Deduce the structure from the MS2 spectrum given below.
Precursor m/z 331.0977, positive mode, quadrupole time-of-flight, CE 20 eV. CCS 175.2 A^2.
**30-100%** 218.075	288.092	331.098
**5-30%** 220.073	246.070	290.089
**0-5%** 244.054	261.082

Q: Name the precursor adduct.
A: [M+H]+
Q: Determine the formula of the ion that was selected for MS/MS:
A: C14H15N6O2S+
Q: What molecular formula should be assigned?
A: C14H14N6O2S
Q: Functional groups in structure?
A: amide, aniline nitrogen, pyrrolidine, thiophene, pyrimidine
Q: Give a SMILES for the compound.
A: Cc1cc2c(N3CCCC3c3nc(C(N)=O)no3)ncnc2s1
